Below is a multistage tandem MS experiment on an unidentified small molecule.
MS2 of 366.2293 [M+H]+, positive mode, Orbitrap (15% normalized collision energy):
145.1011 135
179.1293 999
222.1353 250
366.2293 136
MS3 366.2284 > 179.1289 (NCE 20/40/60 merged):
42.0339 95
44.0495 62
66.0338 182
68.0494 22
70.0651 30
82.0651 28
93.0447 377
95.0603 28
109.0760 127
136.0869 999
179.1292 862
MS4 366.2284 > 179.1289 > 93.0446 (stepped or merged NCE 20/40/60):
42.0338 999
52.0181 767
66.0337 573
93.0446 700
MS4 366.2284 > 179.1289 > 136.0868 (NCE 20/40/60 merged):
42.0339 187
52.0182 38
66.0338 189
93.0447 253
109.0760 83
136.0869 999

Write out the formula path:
C21H28N5O+ -(C12H13NO)-> C9H15N4+ -(C4H10N2)-> C5H5N2+
C21H28N5O+ -(C12H13NO)-> C9H15N4+ -(C2H5N)-> C7H10N3+
{"formula": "C21H27N5O", "smiles": "C=CCCC(NC(=O)N1CCN(c2nccnc2C)CC1)c1ccccc1"}
